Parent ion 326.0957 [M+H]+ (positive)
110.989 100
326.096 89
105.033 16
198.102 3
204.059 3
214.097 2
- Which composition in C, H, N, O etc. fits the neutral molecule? C17H15N3O2S
- Exercise: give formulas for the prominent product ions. 110.989 C5H3OS+
- Determine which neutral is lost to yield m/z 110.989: C12H13N3O
- What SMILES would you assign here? O=C(c1ccsc1)N1CCC(c2noc(-c3ccccc3)n2)C1
- Which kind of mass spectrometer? Orbitrap ID-X
- Energy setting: NCE 20%
